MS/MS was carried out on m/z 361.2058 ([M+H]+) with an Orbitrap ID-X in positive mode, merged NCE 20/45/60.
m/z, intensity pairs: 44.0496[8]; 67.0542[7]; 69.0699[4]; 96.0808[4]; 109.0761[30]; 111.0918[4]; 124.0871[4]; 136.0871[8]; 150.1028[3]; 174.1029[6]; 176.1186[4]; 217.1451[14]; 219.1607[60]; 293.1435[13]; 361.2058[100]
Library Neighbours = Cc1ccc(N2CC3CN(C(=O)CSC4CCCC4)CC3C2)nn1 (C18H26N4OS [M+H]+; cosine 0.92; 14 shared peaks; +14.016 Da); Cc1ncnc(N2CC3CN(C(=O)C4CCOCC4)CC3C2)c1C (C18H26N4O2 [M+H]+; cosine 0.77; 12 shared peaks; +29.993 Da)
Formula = C19H28N4OS
Fragments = 293.1435 C14H21N4OS+; 219.1607 C12H19N4+; 217.1451 C12H17N4+; 174.1029 C10H12N3+; 136.0871 C7H10N3+; 109.0761 C6H9N2+; 67.0542 C5H7+; 44.0496 C2H6N+
Smiles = C12CN(C(=O)CSC3CCCC3)CC1CN(c1ncnc(C)c1C)C2
